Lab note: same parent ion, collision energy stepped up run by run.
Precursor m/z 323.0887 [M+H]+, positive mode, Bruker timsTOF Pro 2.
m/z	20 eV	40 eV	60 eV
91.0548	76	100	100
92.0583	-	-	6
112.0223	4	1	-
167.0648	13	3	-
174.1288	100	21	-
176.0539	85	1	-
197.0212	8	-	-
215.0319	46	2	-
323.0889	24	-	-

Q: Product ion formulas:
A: 215.0319 C8H11N2OS2+, 176.0539 C10H10NS+, 167.0648 C8H11N2S+, 91.0548 C7H7+
Q: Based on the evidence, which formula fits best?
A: C15H18N2O2S2
Q: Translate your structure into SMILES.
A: O=S(=O)(Cc1ccccc1)N1CCCCC1c1nccs1
